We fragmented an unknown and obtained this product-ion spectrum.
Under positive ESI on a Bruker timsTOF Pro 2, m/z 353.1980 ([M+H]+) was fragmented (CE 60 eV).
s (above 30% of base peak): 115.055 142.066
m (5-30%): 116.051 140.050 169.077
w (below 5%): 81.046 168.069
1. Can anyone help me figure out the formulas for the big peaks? 169.077 C11H9N2+, 168.069 C11H8N2+, 142.066 C10H8N+, 140.050 C10H6N+, 116.051 C8H6N+
2. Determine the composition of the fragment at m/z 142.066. C10H8N+
3. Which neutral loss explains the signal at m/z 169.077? C9H16N2O2
4. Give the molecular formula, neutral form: C20H24N4O2
5. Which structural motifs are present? alcohol, benzene ring, pyridine, pyrazole
6. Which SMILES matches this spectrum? CCn1cc(C2OCCC2CNc2nc3ccccc3cc2CO)cn1
7. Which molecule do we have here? rac-[2-({[(2R,3S)-2-(1-ethyl-1H-pyrazol-4-yl)oxolan-3-yl]methyl}amino)quinolin-3-yl]methanol
